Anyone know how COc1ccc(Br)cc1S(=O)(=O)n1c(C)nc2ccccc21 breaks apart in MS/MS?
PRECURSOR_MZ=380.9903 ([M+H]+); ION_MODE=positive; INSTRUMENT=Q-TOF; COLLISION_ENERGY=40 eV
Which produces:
mass/charge & norm. int. & Ion \\
154.950 & 100 & C6H4Br+ \\
78.047 & 50 & C6H6+ \\
132.069 & 43 & C8H8N2+ \\
156.965 & 33 & C6H6Br+ \\
182.956 & 18 &  \\
77.039 & 16 & C6H5+ \\
131.061 & 15 & C8H7N2+ \\
106.042 & 15 & C7H6O+ \\
